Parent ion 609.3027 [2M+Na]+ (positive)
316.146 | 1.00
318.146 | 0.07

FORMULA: C15H23N3OS
FRAGMENTS: 316.146 C15H23N3NaOS+
INSTRUMENT: Bruker timsTOF Pro 2
COLLISION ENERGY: 20/40/60 eV combined
CCS: 241.2
